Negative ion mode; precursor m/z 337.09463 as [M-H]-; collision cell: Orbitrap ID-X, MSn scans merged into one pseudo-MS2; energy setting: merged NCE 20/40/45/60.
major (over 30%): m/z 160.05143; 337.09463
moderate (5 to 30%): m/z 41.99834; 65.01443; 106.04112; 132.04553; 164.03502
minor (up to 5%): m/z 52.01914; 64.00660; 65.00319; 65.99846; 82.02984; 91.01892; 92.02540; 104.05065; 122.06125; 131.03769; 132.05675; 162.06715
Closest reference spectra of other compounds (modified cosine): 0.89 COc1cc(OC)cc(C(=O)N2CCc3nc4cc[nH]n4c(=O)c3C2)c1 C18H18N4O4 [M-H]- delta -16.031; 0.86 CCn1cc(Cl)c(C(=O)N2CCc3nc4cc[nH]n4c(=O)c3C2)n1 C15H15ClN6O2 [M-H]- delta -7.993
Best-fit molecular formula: C17H14N4O4
What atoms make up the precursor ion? C17H13N4O4-
What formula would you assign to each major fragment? 164.03502 C8H6NO3-, 160.05143 C8H6N3O-, 41.99834 CNO-
Notable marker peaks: 41.99834 = cyanate
Assigned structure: C1Cc2nc3cc[nH]n3c(=O)c2CN1C(=O)c1ccc2c(c1)OCO2
Annotated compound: 7-(1,3-benzodioxol-5-ylcarbonyl)-5,6,7,8-tetrahydropyrazolo[1,5-a]pyrido[4,3-d]pyrimidin-9(1H)-one
